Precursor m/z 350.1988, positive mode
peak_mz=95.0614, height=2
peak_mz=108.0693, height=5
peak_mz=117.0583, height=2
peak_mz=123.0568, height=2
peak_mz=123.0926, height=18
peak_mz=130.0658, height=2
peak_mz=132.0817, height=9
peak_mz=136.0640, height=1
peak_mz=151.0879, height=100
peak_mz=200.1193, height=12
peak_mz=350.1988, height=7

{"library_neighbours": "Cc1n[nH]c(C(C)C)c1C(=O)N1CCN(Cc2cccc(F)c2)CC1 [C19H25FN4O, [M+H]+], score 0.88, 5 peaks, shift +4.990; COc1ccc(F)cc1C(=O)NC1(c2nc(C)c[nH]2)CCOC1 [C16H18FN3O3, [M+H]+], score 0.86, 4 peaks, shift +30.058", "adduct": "[M+H]+", "neutral_mass": "349.1903", "candidate_formulas": "C12H25ClFN9 (+2.8 ppm), C20H23N5O (+3.6 ppm), C17H33ClNO2P (-6.4 ppm); 27 CHNOPSFCl formulas within 10 ppm", "formula": "C20H23N5O", "fragments": "200.1193 C12H14N3+, 151.0879 C8H11N2O+, 123.0926 C7H11N2+", "smiles": "CCc1cc(CC(=O)N2CC(n3cccn3)Cc3ccccc32)n(C)n1", "instrument": "Bruker timsTOF Pro 2", "collision_energy": "20/40/60 eV combined"}
